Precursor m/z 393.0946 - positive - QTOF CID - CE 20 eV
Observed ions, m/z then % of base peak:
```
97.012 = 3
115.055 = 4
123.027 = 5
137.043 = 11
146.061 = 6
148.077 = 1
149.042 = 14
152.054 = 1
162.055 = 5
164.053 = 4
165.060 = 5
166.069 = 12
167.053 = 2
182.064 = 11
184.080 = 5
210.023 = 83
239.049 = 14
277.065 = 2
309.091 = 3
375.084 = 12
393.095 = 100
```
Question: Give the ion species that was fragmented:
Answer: [M+H]+
Question: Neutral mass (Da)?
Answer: 392.0864
Question: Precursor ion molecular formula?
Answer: C18H21N2O4S2+
Question: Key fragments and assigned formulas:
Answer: 375.084 C18H19N2O3S2+; 210.023 C9H8NO3S+; 182.064 C9H12NOS+; 166.069 C9H12NS+; 149.042 C9H9S+
Question: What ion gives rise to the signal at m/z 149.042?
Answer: C9H9S+
Question: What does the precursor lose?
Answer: H2O (water) to 375.084
Question: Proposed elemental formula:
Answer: C18H20N2O4S2
Question: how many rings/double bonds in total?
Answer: 10
Question: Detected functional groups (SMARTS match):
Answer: lactam, alcohol, sulfonamide, benzene ring, pyrrolidine, thiophene
Question: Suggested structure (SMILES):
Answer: O=C1CCc2cc(S(=O)(=O)N3CC(CO)C(c4ccsc4)C3)ccc2N1
